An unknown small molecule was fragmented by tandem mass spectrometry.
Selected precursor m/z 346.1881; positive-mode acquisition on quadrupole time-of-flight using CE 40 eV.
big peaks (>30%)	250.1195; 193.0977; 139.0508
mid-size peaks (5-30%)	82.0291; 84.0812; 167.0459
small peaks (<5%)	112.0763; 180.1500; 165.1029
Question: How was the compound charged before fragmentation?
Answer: [M+H]+
Question: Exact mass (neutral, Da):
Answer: 345.1801
Question: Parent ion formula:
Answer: C17H24N5O3+
Question: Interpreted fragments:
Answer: 250.1195 C12H16N3O3+; 167.0459 C7H7N2O3+; 139.0508 C6H7N2O2+; 112.0763 C6H10NO+; 84.0812 C5H10N+; 82.0291 C4H4NO+
Question: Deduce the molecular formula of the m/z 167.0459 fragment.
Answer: C7H7N2O3+
Question: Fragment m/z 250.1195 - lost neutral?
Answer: C5H8N2
Question: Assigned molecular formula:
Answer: C17H23N5O3
Question: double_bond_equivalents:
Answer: 9
Question: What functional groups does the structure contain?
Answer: amide; pyrrolidine; pyrazole; pyrimidine
Question: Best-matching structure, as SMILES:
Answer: Cc1cc(C)n(CC2CCCN2C(=O)Cn2ccc(=O)n(C)c2=O)n1
